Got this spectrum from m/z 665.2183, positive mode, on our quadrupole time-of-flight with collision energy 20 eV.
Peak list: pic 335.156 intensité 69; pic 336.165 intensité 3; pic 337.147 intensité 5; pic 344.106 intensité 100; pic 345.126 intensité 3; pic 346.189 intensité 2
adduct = [2M+Na]+
neutral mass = 321.1147
formula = C15H19N3O3S
